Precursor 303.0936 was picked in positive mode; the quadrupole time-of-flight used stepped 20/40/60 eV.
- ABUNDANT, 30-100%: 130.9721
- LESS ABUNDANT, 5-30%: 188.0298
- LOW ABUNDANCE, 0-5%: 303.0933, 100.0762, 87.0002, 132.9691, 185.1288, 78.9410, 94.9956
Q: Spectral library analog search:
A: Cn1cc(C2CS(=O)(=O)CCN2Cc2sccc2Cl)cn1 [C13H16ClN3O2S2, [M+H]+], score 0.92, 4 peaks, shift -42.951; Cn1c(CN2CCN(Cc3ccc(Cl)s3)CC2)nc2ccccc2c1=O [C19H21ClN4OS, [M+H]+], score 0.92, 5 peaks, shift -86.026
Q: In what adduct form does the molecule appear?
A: [M+H]+
Q: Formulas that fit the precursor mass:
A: C13H19ClN2O2S (+2.5 ppm), C11H24ClO3PS (-3.0 ppm), C13H13F3N2O3 (-5.0 ppm), C10H17ClF2N2O4 (+6.1 ppm), C9H23N2O3PS2 (-8.1 ppm); 55 CHNOPSFCl formulas within 10 ppm
Q: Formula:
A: C13H19ClN2O2S
Q: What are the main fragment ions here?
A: 188.0298 C8H11ClNS+; 130.9721 C5H4ClS+
Q: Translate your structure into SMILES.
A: CCC(NCc1sccc1Cl)C(=O)N1CCOCC1
Q: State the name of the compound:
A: 2-{[(3-chlorothiophen-2-yl)methyl]amino}-1-(morpholin-4-yl)butan-1-one
